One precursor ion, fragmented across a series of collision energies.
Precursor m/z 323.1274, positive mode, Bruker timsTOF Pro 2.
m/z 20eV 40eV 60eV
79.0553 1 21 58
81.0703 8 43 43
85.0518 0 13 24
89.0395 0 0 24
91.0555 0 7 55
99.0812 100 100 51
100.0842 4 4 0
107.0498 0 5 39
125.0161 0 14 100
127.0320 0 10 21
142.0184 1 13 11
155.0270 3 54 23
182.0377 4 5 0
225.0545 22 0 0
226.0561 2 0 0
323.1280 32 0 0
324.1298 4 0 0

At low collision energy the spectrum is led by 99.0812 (C6H11O+); at high energy, 125.0161 (C7H6Cl+) takes over.
Adduct: [M+H]+
Fragments: 225.0545 C9H10ClN4O+, 155.0270 C8H8ClO+, 127.0320 C7H8Cl+, 125.0161 C7H6Cl+, 107.0498 C7H7O+, 99.0812 C6H11O+, 91.0555 C7H7+, 89.0395 C7H5+
Formula: C15H19ClN4O2
Smiles: Cc1ccc(OCc2nnnn2CC2CCOCC2)c(Cl)c1
